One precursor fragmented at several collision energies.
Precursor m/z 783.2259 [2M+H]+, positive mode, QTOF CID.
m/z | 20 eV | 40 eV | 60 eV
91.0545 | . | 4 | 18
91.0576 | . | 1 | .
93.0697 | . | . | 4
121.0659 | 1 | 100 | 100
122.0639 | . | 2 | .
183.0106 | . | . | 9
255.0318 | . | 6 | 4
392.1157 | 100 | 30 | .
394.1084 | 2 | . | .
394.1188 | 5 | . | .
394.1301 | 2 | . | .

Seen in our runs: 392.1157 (C19H22NO6S+) tops the low-energy scan, 121.0659 (C8H9O+) tops the high-energy scan.
- Give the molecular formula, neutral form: C19H21NO6S
- Deduced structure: COc1ccccc1CNC(=O)CCS(=O)(=O)c1ccc2c(c1)OCCO2
- What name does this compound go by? 3-(2,3-dihydro-1,4-benzodioxine-6-sulfonyl)-N-[(2-methoxyphenyl)methyl]propanamide
